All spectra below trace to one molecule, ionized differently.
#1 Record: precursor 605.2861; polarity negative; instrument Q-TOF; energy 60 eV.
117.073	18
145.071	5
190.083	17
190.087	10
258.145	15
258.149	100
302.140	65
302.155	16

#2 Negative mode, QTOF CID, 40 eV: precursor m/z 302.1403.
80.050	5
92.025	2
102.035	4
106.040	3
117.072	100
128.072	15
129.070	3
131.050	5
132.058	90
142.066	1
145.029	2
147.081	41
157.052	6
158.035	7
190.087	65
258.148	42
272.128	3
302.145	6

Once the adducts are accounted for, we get 303.1467 from 605.2861 as [2M-H]-; 303.1476 from 302.1403 as [M-H]-.
Formula: C17H21NO4
Fragments: from the [M-H]- precursor, 258.148 C16H20NO2-; 190.087 C11H12NO2-; 147.081 C10H11O-; 132.058 C9H8O-; 117.072 C9H9-
Smiles: COc1cccc(C2CC2C(=O)N2CCC(C)(C(=O)O)C2)c1
